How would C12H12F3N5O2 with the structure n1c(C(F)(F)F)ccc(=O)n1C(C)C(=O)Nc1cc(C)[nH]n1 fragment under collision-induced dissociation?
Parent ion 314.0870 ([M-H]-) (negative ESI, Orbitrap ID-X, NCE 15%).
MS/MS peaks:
m/z	norm. int.	annotation
121.041	3	C6H5N2O-
122.036	51	C5H4N3O-
149.010	8
191.044	100	C7H6F3N2O-
314.088	20	C12H11F3N5O2-
